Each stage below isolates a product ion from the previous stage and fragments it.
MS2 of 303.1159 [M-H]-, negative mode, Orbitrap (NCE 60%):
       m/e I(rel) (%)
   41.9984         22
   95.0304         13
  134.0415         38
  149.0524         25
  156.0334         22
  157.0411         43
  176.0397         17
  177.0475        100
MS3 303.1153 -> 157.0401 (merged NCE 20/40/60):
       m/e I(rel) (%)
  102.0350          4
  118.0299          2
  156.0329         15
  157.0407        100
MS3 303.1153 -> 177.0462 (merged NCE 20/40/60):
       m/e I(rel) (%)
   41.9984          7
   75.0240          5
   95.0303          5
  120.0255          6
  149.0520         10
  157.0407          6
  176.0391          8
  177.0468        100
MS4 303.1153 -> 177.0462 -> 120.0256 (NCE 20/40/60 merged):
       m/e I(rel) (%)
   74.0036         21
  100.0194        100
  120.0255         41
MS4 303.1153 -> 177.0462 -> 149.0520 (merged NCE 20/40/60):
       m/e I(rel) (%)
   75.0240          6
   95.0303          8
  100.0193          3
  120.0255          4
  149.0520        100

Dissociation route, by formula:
C16H16FN2O3- -(C7H11FO2)-> C9H5N2O-
C16H16FN2O3- -(C4H11FO3)-> C12H5N2-
Question: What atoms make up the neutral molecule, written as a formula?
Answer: C16H17FN2O3
Question: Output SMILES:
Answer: CC1CC(C(=O)Nc2nc(-c3ccccc3F)co2)CCO1
